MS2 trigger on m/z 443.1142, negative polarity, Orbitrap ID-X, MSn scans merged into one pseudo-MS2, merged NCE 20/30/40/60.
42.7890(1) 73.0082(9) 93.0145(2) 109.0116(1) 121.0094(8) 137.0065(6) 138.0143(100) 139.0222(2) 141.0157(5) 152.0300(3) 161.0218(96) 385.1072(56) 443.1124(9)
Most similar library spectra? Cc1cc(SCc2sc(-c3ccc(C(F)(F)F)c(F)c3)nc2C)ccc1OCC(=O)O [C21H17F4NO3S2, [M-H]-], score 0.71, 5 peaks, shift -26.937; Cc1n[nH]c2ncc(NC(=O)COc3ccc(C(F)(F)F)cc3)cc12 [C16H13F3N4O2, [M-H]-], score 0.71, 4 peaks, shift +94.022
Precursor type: [M-H]-
Which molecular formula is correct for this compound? C21H23F3O5S
Formula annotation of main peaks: 385.1072 C19H20F3O3S-, 161.0218 C7H4F3O-, 141.0157 C7H3F2O-, 138.0143 C7H6OS-, 137.0065 C7H5OS-, 121.0094 C7H2FO-, 73.0082 C6H-
Proposed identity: Seladelpar
Structural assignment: CCOC(COc1ccc(C(F)(F)F)cc1)CSc1ccc(OCC(=O)O)c(C)c1
